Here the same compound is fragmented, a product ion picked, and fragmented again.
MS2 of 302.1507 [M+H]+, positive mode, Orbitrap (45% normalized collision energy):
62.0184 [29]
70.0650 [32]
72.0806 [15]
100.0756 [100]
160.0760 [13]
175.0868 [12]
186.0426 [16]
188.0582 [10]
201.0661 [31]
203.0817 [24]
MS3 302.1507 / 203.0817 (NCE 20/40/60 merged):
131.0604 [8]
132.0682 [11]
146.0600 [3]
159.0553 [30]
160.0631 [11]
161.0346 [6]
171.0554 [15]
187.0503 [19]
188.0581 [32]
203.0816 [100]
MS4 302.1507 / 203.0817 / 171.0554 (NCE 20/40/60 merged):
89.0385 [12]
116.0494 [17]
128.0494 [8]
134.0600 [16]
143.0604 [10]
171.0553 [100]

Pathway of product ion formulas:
C16H20N3O3+, minus C5H9NO gives C11H11N2O2+, minus CH4O gives C10H7N2O+
1. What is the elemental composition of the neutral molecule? C16H19N3O3
2. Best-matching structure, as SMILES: COc1ccc(NC(=O)C2CN(C)CCO2)c2cccnc12
